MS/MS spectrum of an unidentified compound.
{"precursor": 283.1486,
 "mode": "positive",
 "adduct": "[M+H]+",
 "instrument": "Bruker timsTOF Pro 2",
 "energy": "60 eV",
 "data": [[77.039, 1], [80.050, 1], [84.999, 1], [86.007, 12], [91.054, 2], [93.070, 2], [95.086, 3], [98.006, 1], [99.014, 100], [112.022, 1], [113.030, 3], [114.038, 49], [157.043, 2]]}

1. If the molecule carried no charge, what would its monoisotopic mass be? 282.1402
2. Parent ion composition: C14H23N2O2S+
3. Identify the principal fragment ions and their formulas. 114.038 C5H8NS+, 99.014 C4H5NS+, 95.086 C7H11+, 86.007 C3H4NS+
4. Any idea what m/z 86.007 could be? C3H4NS+
5. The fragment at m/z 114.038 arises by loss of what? C9H15NO2
6. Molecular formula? C14H22N2O2S
7. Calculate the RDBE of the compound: 5
8. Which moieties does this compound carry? amide; methoxy; thiazole
9. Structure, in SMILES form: CCc1ncc(C(=O)NC2CC(C)(OC)C2(C)C)s1
